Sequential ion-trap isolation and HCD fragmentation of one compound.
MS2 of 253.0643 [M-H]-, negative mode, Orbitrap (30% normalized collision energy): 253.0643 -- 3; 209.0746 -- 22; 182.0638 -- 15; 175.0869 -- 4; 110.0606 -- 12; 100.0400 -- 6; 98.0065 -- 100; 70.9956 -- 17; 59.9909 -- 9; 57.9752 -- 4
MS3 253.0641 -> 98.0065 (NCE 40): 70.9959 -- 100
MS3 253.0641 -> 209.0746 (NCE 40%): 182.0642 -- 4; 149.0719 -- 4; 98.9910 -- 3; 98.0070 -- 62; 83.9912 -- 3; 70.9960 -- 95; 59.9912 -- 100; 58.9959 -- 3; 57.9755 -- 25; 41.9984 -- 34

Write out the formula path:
C11H13N2O3S- -(C7H9NO3)-> C4H4NS-
C11H13N2O3S- -(CO2)-> C10H13N2OS-
Q: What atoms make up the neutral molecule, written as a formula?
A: C11H14N2O3S
Q: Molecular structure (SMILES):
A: Cc1ncsc1C(=O)N1CCCCC1C(=O)O
